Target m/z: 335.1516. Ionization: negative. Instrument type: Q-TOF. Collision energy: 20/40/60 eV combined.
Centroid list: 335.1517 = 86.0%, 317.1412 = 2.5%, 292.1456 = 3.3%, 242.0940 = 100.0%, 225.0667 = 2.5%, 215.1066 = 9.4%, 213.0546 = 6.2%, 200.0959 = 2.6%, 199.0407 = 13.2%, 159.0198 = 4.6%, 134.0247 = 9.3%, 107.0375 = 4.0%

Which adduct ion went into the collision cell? [M-H]-
Any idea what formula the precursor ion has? C19H19N4O2-
Which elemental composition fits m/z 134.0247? C7H4NO2-
Elemental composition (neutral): C19H20N4O2
Assigned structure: C(CC)c1cc(C(=O)Nc2cccc(OCc3ccncc3)c2)[nH]n1
Which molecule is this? 3-propyl-N-{3-[(pyridin-4-yl)methoxy]phenyl}-1H-pyrazole-5-carboxamide
